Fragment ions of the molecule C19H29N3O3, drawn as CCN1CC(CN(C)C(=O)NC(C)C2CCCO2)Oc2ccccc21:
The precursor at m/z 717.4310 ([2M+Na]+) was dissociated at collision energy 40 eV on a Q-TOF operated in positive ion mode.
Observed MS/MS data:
370.210   1000 | 135.081   172 | 252.133   92.
Ion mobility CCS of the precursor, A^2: 261.5
